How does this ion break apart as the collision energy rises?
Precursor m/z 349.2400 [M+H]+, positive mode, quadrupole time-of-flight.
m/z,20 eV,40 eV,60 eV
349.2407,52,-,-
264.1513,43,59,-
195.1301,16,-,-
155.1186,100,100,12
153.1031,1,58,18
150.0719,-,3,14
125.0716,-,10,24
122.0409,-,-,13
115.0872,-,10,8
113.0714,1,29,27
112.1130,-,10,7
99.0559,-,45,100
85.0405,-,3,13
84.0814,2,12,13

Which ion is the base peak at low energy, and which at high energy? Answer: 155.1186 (C8H15N2O+) and 99.0559 (C4H7N2O+), respectively.
Fragments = 264.1513 C14H19FN3O+, 195.1301 C11H16FN2+, 155.1186 C8H15N2O+, 153.1031 C8H13N2O+, 150.0719 C9H9FN+, 125.0716 C6H9N2O+, 122.0409 C7H5FN+, 113.0714 C5H9N2O+
Formula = C19H29FN4O
Smiles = CCN(CCNC(=O)N1CCC(Nc2ccccc2F)CC1)C1CC1
